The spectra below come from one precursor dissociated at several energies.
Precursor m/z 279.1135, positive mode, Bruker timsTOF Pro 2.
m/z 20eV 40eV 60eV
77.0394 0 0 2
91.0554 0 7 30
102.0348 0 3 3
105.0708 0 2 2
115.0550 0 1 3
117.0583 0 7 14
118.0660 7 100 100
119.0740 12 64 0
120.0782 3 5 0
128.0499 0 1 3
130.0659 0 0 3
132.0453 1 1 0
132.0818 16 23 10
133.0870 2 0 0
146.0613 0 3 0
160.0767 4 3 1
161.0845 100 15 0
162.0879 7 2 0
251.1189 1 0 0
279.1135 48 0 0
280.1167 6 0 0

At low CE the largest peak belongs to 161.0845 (C10H11NO+); by high CE, 118.0660 (C8H8N+) is largest.
1. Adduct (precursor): [M+H]+
2. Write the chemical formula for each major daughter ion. 161.0845 C10H11NO+, 132.0818 C9H10N+, 119.0740 C8H9N+, 118.0660 C8H8N+, 117.0583 C8H7N+, 91.0554 C7H7+
3. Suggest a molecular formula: C17H14N2O2
4. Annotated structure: O=C(COc1ccc(C#N)cc1)N1CCc2ccccc21
